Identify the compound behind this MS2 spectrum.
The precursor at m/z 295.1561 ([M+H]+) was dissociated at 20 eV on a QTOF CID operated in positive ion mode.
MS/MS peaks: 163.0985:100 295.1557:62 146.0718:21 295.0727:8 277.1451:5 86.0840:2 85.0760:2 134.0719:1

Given [M+H]+, one obtains M = 295.1561 - 1.0073 = 294.1488 Da.
10 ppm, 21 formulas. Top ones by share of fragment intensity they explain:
C14H19FN4O2 -1.3 ppm, 100%
C17H18N4O +2.6 ppm, 100%
C15H23N2O2P -3.0 ppm, 100%
C16H23ClN2O -3.6 ppm, 100%
Equal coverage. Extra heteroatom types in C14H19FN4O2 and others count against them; C17H18N4O stands (+2.6 ppm, RDBE 11).
Can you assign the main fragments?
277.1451 C17H17N4+, loss of water (H2O)
163.0985 C8H11N4+, loss of C9H8O
146.0718 C8H8N3+, loss of C9H11NO
Identified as O=C(CCc1ccccc1)NCCc1nnc2ccccn12 (molecular formula C17H18N4O).
Similar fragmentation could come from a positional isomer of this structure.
